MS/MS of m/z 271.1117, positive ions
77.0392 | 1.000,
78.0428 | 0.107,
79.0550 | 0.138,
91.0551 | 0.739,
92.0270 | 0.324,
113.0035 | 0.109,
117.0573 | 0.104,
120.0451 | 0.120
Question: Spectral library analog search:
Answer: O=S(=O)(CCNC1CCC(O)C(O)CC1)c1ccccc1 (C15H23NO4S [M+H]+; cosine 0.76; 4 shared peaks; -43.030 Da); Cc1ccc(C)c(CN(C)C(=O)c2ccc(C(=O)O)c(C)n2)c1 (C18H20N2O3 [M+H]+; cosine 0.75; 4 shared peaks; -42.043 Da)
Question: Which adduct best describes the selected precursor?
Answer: [M+H]+
Question: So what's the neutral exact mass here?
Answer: 270.1038
Question: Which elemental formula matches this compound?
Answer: C12H18N2O3S
Question: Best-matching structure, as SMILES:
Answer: CCOc1cccc(S(=O)(=O)NC2CC(N)C2)c1
Question: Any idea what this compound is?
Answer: 3-ethoxy-N-[(1r,3r)-3-aminocyclobutyl]benzene-1-sulfonamide
Question: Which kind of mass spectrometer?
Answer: Bruker timsTOF Pro 2
Question: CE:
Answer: 60 eV
Question: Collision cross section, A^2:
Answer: 180.6
